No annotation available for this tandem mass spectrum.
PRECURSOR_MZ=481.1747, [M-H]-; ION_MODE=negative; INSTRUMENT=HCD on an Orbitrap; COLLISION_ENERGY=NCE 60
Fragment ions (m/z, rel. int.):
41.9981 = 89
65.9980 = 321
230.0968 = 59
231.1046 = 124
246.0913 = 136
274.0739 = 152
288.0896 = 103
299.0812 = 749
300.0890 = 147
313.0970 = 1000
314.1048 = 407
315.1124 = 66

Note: [M-H]- assumed; M = 481.1747 + 1.0073 = 482.1820 Da.
Formula: C29H26N2O5, -4.6 ppm, RDBE 18 (one of 158 candidates at 5 ppm).
Candidate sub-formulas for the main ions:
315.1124 C20H15N2O2-, loss of C9H10O3
313.0970 C20H13N2O2-, loss of C9H12O3
299.0812 C19H11N2O2-, loss of C10H14O3
246.0913 C17H12NO-, loss of C12H13NO4
65.9980 C3NO-, loss of C26H25NO4
41.9981 CNO-, loss of C28H25NO4; cyanate
The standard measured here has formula C29H26N2O5 and structure Cc1noc(-c2ccc(-c3ccc(C4(C(=O)O)CC4)cc3)cc2)c1NC(=O)OC(C)c1ccccc1.
